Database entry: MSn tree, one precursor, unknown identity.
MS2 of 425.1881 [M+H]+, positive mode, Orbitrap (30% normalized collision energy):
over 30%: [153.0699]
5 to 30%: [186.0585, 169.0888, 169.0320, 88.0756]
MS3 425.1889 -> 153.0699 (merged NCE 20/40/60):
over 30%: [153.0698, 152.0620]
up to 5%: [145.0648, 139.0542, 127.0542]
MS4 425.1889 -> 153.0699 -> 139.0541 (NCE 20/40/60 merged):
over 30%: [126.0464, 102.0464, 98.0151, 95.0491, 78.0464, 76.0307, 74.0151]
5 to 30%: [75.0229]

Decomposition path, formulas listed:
C24H29N2O3S+ -(C12H20N2O3S)-> C12H9+ -(CH2)-> C11H7+
Question: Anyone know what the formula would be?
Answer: C24H28N2O3S
Question: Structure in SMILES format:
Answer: Cc1ccc(S(=O)(=O)NCC(c2cccc3ccccc23)N2CCOCC2)cc1C
